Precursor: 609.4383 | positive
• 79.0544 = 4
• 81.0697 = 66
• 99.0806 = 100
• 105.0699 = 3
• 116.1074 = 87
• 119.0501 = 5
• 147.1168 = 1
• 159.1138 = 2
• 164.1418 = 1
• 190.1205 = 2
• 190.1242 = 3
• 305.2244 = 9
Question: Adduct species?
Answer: [2M+H]+
Question: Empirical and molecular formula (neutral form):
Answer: C18H28N2O2
Question: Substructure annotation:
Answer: urea, benzene ring
Question: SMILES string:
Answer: Cc1ccccc1C(C)(C)CNC(=O)NC1CCCOCC1
Question: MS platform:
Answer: Bruker timsTOF Pro 2
Question: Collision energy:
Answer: 60 eV
Question: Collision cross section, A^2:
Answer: 253.3
